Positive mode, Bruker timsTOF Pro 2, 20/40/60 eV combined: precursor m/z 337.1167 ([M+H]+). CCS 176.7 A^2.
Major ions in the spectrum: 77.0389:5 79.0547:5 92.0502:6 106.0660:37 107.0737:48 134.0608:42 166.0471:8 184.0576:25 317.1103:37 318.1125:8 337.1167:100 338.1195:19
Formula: C17H15F3N2O2
Smiles: Cc1ccc(CC(=O)N2CCOc3ccc(C(F)(F)F)cc32)cn1
Name: 2-(6-methylpyridin-3-yl)-1-[6-(trifluoromethyl)-3,4-dihydro-2H-1,4-benzoxazin-4-yl]ethan-1-one
